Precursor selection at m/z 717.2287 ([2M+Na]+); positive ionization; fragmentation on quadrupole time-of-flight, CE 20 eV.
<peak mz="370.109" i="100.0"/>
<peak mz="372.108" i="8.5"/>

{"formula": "C18H21NO4S"}
